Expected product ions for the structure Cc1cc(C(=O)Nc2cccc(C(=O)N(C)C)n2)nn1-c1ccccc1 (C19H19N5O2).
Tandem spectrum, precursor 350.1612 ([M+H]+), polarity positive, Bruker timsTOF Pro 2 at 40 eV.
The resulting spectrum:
109.040(4%) C5H5N2O+
116.049(5%)
118.065(2%)
119.024(7%) C6H3N2O+
130.066(2%)
144.045(3%)
147.019(5%) C7H3N2O2+
157.075(2%) C10H9N2+
159.092(19%) C10H11N2+
185.072(100%) C11H9N2O+
192.077(6%) C9H10N3O2+
197.071(4%)
218.072(3%)
249.115(5%) C15H13N4+
259.098(11%) C16H11N4+
Collision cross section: 188.2
